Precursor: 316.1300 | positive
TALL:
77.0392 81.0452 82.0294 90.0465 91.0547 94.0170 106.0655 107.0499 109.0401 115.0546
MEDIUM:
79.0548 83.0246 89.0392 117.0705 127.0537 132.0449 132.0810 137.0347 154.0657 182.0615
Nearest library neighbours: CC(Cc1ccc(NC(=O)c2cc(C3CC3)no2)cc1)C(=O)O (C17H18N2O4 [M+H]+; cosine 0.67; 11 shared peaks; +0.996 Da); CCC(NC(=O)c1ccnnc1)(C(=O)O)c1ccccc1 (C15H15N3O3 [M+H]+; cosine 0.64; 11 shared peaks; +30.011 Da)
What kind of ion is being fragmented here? [M+H]+
Candidate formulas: C10H23Cl2N5O2 (-0.5 ppm), C16H17N3O4 (+2.6 ppm), C17H18FN3S (+6.9 ppm); 43 CHNOPSFCl formulas within 10 ppm
Molecular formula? C16H17N3O4
Ion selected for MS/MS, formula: C16H18N3O4+
Interpreted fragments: 115.0546 C9H7+; 109.0401 C5H5N2O+; 106.0655 C7H8N+; 94.0170 C4H2N2O+; 91.0547 C7H7+; 90.0465 C7H6+; 81.0452 C4H5N2+; 77.0392 C6H5+
Record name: 3-[4-(6-methoxypyridazine-3-amido)phenyl]-2-methylpropanoic acid
Structure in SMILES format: COc1ccc(C(=O)Nc2ccc(CC(C)C(=O)O)cc2)nn1
MS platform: Bruker timsTOF Pro 2
CE: 60 eV
CCS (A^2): 169.6
